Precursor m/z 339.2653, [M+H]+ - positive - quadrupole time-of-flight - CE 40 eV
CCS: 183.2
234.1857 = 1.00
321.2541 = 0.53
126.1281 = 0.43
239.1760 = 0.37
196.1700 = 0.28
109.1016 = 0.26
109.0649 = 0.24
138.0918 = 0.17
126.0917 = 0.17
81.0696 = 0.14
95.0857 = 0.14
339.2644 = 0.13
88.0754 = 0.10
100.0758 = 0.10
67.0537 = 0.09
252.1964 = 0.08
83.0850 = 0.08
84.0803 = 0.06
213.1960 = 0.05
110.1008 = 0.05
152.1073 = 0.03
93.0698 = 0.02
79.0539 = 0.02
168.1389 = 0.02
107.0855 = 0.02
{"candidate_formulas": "C16H35FN2O4 (-0.2 ppm), C19H34N2O3 (+3.2 ppm), C12H31FN8O2 (+7.8 ppm), C19H37ClF2 (+8.4 ppm); 13 CHNOPSFCl formulas within 10 ppm", "formula": "C19H34N2O3", "fragments": "321.2541 C19H33N2O2+, 239.1760 C13H23N2O2+, 234.1857 C15H24NO+, 196.1700 C12H22NO+, 138.0918 C8H12NO+, 126.1281 C8H16N+, 109.1016 C8H13+, 109.0649 C7H9O+", "smiles": "O=C(CC1(O)CCCC1)NCC1(CN2CCOCC2)CCCCC1", "name": "2-(1-hydroxycyclopentyl)-N-({1-[(morpholin-4-yl)methyl]cyclohexyl}methyl)acetamide"}
